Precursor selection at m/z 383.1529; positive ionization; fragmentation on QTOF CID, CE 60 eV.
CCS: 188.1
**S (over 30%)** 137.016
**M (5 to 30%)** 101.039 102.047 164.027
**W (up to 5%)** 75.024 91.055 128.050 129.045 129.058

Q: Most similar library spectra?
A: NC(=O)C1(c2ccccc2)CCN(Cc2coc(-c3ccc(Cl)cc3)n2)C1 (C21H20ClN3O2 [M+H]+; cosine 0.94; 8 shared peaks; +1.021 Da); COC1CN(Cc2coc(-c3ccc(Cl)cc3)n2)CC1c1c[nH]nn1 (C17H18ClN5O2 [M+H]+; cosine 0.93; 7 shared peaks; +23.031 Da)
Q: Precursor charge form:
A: [M+H]+
Q: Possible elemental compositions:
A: C22H23ClN2O2 (+2.1 ppm), C14H20FN8O2P (+6.6 ppm), C16H30O6S2 (-7.2 ppm), C15H27F5OS2 (+8.6 ppm); 110 CHNOPSFCl formulas within 10 ppm
Q: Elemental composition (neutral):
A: C22H23ClN2O2
Q: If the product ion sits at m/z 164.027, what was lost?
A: C13H17NO2
Q: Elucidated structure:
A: OCC1(c2ccccc2)CCCN(Cc2coc(-c3cccc(Cl)c3)n2)C1
